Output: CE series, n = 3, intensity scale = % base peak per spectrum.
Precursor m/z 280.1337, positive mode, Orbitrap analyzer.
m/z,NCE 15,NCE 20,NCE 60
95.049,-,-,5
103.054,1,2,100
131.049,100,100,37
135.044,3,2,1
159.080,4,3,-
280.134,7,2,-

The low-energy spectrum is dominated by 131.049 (C9H7O+), the high-energy spectrum by 103.054 (C8H7+).
adduct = [M+H-H2O]+
formula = C18H19NO3
smiles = COc1ccc(C(O)CNC(=O)C=Cc2ccccc2)cc1
name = (-)-aegeline
